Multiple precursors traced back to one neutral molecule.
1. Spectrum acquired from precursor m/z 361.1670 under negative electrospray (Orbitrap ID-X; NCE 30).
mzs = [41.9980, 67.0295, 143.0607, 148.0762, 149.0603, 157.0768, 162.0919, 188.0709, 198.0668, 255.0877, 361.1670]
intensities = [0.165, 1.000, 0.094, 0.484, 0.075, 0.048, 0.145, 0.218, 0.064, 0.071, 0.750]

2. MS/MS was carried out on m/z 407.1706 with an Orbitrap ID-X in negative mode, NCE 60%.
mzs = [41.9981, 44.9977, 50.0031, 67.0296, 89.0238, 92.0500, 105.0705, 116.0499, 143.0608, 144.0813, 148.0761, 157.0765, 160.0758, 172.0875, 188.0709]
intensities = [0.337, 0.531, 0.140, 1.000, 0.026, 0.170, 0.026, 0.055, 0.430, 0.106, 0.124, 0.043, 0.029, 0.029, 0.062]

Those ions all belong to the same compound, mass 362.1743 from 361.1670 as [M-H]-; 362.1724 from 407.1706 as [M+HCOO]-.
formula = C21H22N4O2
fragments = from the [M+HCOO]- precursor, 148.0761 C9H10NO-, 143.0608 C9H7N2-, 67.0296 C3H3N2-, 50.0031 C3N-, 41.9981 CNO-
smiles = Cc1cc(C)cc(C(=O)NCC(=O)NCc2ccccc2-n2ccnc2)c1
